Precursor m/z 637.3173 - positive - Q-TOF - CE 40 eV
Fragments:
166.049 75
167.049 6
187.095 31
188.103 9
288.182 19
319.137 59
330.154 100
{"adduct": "[2M+Na]+", "formula": "C14H21N5O3", "fragments": "330.154 C14H21N5NaO3+, 187.095 C8H12N4Na+, 166.049 C8H8NO3+", "smiles": "CCC(CNC(=O)N1CCN(c2ncccn2)CC1)C(=O)O"}
